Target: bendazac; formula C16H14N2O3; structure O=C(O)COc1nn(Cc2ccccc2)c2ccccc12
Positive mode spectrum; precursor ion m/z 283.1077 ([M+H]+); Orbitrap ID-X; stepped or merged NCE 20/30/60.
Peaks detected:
65.0385 34
91.0542 999 C7H7+
105.0699 22
224.0950 27 C14H12N2O+
237.1029 126 C15H13N2O+
255.1135 32 C15H15N2O2+
265.0978 23 C16H13N2O2+
283.1089 176 C16H15N2O3+
